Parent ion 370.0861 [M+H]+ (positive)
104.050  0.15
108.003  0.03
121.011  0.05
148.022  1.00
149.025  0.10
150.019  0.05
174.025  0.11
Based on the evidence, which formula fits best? C18H15N3O4S
Identify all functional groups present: ester, benzene ring, furan, thiazole, pyrimidine
Annotated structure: c1cccc2nc(Cn3cnc4oc(C)c(C(=O)OCC)c4c3=O)sc12
Which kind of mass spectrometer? Bruker timsTOF Pro 2
Energy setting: 60 eV
Collision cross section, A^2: 184.2
